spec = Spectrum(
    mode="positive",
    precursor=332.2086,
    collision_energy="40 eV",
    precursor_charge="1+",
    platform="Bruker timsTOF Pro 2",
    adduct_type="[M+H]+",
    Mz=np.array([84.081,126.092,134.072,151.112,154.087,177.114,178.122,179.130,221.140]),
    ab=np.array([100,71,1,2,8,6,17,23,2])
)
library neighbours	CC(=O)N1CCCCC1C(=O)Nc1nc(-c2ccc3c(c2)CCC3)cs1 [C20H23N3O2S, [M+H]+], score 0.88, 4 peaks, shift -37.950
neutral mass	331.2008
formula	C17H25N5O2
rdbe	8
groups	amide, piperidine
smiles	O=C(C1CCCCN1C(C)=O)N1CCc2nnc(N(C)C)cc2C1
name	1-{2-[3-(dimethylamino)-5H,6H,7H,8H-pyrido[4,3-c]pyridazine-6-carbonyl]piperidin-1-yl}ethan-1-one
